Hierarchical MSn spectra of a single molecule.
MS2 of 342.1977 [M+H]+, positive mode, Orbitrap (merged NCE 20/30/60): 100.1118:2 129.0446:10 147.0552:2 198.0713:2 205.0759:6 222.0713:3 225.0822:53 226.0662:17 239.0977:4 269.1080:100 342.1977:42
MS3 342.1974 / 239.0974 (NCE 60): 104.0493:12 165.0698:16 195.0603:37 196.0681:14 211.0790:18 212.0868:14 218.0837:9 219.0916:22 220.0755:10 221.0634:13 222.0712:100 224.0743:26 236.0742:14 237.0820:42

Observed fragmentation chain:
C20H25FN3O+, minus C5H13NO gives C15H12FN2+
Chemical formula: C20H24FN3O. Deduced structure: CCN(CC)CCN1C(=O)c2ccccc2NC1c1cccc(F)c1.
